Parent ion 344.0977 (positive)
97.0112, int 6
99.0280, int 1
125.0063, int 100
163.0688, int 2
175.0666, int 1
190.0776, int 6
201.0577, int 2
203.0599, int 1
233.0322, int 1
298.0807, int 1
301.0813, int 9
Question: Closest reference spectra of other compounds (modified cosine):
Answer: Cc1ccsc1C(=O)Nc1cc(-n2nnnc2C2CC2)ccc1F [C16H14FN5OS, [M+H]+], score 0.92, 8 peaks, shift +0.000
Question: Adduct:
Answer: [M+H]+
Question: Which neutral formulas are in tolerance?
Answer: C16H14FN5OS (+0.3 ppm), C13H21ClF2NO3P (-3.3 ppm), C9H16F6N3O2P (+5.8 ppm); 81 CHNOPSFCl formulas within 10 ppm
Question: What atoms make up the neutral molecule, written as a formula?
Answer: C16H14FN5OS
Question: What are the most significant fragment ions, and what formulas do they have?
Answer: 125.0063 C6H5OS+, 97.0112 C5H5S+
Question: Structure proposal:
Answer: Cc1ccc(C(=O)Nc2cc(-n3nnnc3C3CC3)ccc2F)s1
Question: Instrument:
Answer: Bruker timsTOF Pro 2
Question: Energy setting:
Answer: 40 eV
Question: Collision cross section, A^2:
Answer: 277.6
